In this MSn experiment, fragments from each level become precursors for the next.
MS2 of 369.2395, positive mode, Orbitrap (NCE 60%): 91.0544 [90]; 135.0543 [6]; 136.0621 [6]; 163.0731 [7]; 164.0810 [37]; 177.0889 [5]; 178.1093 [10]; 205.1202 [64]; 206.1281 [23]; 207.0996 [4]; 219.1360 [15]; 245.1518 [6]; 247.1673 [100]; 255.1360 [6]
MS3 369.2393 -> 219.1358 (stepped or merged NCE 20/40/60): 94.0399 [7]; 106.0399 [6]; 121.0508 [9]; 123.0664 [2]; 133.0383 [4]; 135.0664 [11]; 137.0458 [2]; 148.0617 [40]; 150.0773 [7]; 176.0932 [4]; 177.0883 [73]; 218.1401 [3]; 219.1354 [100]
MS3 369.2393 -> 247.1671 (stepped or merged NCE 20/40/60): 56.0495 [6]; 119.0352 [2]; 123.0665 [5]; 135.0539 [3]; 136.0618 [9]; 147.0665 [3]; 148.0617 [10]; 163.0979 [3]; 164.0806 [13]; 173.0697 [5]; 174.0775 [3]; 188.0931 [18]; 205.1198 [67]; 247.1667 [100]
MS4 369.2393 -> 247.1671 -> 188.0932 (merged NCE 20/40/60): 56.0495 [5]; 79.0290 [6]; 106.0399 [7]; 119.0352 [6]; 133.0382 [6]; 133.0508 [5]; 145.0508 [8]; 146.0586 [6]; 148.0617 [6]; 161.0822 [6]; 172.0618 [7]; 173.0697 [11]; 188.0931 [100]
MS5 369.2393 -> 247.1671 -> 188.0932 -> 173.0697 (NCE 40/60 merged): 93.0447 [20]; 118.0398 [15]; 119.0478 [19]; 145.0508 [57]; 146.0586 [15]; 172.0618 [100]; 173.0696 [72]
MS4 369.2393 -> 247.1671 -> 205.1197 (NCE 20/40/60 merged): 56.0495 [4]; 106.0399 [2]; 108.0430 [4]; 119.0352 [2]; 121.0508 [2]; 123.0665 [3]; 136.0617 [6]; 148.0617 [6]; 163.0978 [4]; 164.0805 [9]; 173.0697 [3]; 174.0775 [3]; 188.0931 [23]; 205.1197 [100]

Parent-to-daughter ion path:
C20H29N6O+ -(C10H14O)-> C10H15N6+
C20H29N6O+ -(C8H10O)-> C12H19N6+ -(C3H9N)-> C9H10N5+ -(CH3)-> C8H7N5+
C20H29N6O+ -(C8H10O)-> C12H19N6+ -(C3H6)-> C9H13N6+
State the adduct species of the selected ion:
[M+H]+
Molecular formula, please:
C20H28N6O
Identify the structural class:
Organoheterocyclic compounds > Imidazopyrimidines > Purines and purine derivatives
What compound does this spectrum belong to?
Aftin-4
Annotated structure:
CCC(CO)Nc1nc(N(C)Cc2ccccc2)c2ncn(C(C)C)c2n1
